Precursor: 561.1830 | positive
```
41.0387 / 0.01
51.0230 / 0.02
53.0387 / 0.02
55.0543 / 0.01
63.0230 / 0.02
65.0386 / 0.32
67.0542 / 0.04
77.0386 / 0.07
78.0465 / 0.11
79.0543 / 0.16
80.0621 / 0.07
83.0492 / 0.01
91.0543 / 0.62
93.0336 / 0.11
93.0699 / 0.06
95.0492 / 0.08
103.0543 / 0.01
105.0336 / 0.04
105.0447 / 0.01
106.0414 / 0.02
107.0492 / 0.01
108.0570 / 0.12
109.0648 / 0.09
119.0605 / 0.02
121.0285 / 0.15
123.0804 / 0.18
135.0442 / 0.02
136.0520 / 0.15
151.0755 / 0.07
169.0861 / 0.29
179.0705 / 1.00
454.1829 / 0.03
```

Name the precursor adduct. [M+H]+. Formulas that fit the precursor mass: C17H29F5N4O11 (+0.8 ppm), C26H32N4O6S2 (-1.1 ppm), C17H32ClF2N10O3PS (-3.0 ppm), C19H30ClN10O6P (-3.3 ppm); 330 CHNOPSFCl formulas within 5 ppm. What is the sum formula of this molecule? C26H32N4O6S2. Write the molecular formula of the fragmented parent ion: C26H33N4O6S2+. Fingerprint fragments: 105.0336 = benzoyl, 91.0543 = benzyl/tropylium, 77.0386 = phenyl. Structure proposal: CCNS(=O)(=O)NC(=O)c1csc(CN(CCCc2ccccc2)C(=O)c2cc(OC)c(C)c(OC)c2)n1. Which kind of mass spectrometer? Orbitrap ID-X, MSn scans merged into one pseudo-MS2. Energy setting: merged NCE 15/20/40/60.
